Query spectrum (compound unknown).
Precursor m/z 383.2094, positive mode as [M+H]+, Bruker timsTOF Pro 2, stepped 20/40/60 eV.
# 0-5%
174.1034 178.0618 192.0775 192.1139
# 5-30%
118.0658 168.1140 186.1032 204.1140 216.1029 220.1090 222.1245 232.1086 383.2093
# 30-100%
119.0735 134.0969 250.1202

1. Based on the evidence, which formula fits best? C21H26N4O3
2. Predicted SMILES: CCc1ccccc1N1CC(C(=O)Nc2cc(C3CCOCC3)[nH]n2)CC1=O
